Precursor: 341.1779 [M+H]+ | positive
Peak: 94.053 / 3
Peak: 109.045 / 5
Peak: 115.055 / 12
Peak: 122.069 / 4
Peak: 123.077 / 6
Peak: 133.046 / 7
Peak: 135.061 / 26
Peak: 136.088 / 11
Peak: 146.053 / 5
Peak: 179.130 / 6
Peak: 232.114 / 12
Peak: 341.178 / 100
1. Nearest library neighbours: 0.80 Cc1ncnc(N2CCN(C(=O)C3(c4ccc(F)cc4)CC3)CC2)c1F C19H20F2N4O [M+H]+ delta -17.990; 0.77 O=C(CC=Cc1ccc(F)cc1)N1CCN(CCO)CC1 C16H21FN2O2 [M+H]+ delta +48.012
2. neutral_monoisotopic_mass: 340.1699
3. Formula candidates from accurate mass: C11H23ClF2N8 (+1.2 ppm), C19H21FN4O (+2.0 ppm), C17H26FN2O2P (-2.8 ppm), C19H26F2OS (+9.9 ppm); 44 CHNOPSFCl formulas within 10 ppm
4. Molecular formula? C19H21FN4O
5. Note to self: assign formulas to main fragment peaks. 232.114 C14H15FNO+, 146.053 C10H7F+, 135.061 C9H8F+, 133.046 C9H6F+, 115.055 C9H7+, 109.045 C7H6F+, 94.053 C5H6N2+
6. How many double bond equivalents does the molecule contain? 11
7. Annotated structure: Cc1nccc(N2CCN(C(=O)C3(c4cccc(F)c4)CC3)CC2)n1
8. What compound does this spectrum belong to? 4-{4-[1-(3-fluorophenyl)cyclopropanecarbonyl]piperazin-1-yl}-2-methylpyrimidine
9. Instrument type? Bruker timsTOF Pro 2
10. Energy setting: stepped 20/40/60 eV
11. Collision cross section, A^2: 178.3
